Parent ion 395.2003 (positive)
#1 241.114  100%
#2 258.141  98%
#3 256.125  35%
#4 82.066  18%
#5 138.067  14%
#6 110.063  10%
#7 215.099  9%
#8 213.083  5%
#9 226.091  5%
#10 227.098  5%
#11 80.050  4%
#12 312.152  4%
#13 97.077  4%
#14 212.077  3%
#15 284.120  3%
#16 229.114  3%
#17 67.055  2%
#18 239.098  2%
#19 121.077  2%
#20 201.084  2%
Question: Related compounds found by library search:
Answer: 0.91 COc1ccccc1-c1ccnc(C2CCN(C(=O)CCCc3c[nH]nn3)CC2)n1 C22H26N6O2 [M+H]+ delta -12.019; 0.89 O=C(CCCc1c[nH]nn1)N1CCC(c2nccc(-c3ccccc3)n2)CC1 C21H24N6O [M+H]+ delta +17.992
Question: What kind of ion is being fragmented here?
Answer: [M+H]+
Question: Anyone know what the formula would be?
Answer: C21H23FN6O
Question: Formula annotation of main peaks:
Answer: 258.141 C15H17FN3+, 256.125 C15H15FN3+, 241.114 C15H14FN2+
Question: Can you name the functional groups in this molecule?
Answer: amide, benzene ring, piperidine, pyrimidine, aryl fluoride
Question: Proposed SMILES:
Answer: O=C(CCCc1c[nH]nn1)N1CCC(c2nccc(-c3ccc(F)cc3)n2)CC1
Question: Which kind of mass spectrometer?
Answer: Bruker timsTOF Pro 2
Question: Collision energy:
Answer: 40 eV
Question: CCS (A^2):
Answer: 199.1
